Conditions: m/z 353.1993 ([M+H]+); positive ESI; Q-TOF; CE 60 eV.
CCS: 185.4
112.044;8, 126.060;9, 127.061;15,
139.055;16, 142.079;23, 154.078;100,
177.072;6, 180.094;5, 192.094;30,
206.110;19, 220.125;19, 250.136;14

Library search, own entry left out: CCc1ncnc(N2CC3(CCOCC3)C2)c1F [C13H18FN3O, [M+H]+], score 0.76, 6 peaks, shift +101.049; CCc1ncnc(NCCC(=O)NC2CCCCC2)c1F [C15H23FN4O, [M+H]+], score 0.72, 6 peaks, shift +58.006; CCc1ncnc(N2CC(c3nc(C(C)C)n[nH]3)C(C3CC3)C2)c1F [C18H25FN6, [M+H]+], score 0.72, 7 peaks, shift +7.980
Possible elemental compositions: C17H25FN4O3 (+2.7 ppm), C17H28N4O2S (-3.6 ppm), C14H26F6N2O (-8.3 ppm), C16H33ClN2O2S (-8.8 ppm); 39 CHNOPSFCl formulas within 10 ppm
Suggest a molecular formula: C17H25FN4O3
Write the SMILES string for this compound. CCc1ncnc(N2CC3COCCC3(C(=O)NCCCO)C2)c1F
